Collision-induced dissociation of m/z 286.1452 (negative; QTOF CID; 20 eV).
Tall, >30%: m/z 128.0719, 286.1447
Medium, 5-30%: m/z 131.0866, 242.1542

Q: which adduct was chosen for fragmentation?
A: [M-H]-
Q: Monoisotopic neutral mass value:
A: 287.1521
Q: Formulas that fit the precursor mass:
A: C17H21NO3 (+1.2 ppm), C10H21N7OS (-1.2 ppm), C12H24F3NOS (-2.1 ppm); 16 CHNOPSFCl formulas within 10 ppm
Q: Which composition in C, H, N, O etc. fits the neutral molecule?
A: C17H21NO3
Q: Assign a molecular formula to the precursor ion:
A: C17H20NO3-
Q: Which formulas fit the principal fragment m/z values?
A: 242.1542 C16H20NO-, 131.0866 C10H11-, 128.0719 C6H10NO2-
Q: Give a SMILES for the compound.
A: CC1(C(=O)O)CCN(C(=O)C2CCCc3ccccc32)C1
